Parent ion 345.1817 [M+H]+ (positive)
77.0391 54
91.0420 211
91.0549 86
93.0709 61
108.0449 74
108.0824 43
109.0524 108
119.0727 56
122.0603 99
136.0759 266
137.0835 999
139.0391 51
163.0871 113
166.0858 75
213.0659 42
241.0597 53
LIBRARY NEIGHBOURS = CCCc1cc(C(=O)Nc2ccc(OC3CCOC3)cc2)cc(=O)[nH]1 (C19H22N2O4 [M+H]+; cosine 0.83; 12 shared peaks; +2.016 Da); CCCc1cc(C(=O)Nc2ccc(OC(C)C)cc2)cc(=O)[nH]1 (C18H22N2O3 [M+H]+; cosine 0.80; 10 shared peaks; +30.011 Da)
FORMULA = C19H24N2O4
FRAGMENTS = 137.0835 C8H11NO+, 136.0759 C8H10NO+, 91.0420 C6H5N+
DIAGNOSTIC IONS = 77.0391 = phenyl
SMILES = CCCc1cc(C(=O)N(CC)c2ccc(OC)c(OC)c2)cc(=O)[nH]1
INSTRUMENT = Bruker timsTOF Pro 2
COLLISION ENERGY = 60 eV
CCS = 185.7
